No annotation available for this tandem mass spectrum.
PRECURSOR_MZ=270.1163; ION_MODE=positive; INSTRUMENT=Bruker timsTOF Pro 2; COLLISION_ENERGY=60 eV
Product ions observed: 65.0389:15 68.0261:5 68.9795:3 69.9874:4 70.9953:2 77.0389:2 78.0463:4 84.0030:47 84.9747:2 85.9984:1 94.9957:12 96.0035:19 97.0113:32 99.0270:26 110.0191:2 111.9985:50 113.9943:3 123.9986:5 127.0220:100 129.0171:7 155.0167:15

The [M+H]+ assignment implies a neutral mass of 270.1163 - 1.0073 = 269.1090 Da.
Mass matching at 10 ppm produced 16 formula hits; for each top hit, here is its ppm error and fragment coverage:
C13H19NO3S +1.7 ppm, 97%
C10H20FNO4S -2.5 ppm, 24%
C8H20ClN5OS +4.9 ppm, 43%
C7H20N5O2PS +5.5 ppm, 89%
C11H16FN5S -7.5 ppm, 50%
Highest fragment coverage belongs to C13H19NO3S, which deviates by +1.7 ppm and has RDBE 5.
Fragment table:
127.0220 C6H7OS+, loss of C7H13NO2
111.9985 C5H4OS+, loss of C8H16NO2
99.0270 C5H7S+, loss of C8H13NO3
97.0113 C5H5S+, loss of C8H15NO3
84.0030 C4H4S+, loss of C9H16NO3
With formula C13H19NO3S, the structure that explains the spectrum is COCC1CCCN1Cc1ccc(C(=O)OC)s1.
